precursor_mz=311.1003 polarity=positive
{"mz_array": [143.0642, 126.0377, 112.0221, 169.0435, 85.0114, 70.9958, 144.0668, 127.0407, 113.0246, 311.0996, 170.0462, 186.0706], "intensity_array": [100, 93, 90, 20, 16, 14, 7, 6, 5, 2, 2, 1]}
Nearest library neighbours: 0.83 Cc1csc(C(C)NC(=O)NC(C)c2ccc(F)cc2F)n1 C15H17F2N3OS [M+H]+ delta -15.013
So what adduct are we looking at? [M+H]+
MolecularFormula: C13H18N4OS2
Annotation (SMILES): Cc1nc(CN(C)C(=O)NC(C)c2csc(C)n2)cs1
Identify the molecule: 3-methyl-1-[1-(2-methyl-1,3-thiazol-4-yl)ethyl]-3-[(2-methyl-1,3-thiazol-4-yl)methyl]urea
Instrument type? Bruker timsTOF Pro 2
CE: 20/40/60 eV combined
CCS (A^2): 169.1
